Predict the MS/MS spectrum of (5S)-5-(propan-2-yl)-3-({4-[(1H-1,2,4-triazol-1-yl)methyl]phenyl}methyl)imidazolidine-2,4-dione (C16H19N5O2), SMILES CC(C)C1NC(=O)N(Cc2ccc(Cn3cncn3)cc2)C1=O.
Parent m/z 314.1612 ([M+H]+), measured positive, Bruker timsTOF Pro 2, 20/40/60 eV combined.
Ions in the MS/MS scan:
91.055 = 16;
103.055 = 2;
118.066 = 5;
119.057 = 2;
128.050 = 4;
146.061 = 20;
245.129 = 100;
314.162 = 4
